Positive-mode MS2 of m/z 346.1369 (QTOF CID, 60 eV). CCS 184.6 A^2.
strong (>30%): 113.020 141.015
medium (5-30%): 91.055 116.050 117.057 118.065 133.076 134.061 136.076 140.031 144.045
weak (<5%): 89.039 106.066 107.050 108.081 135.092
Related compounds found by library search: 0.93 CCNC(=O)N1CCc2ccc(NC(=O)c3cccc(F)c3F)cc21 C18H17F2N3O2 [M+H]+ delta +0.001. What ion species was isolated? [M+H]+. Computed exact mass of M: 345.1289. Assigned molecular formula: C18H17F2N3O2. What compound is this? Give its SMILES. CCNC(=O)N1CCc2ccc(NC(=O)c3cc(F)cc(F)c3)cc21.
